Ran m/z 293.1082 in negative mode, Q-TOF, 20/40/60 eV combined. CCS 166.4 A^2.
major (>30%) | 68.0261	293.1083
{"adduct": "[M-H]-", "formula": "C13H18N4O2S", "smiles": "Cc1ccc(S(=O)(=O)NC(C)Cn2cncn2)c(C)c1"}
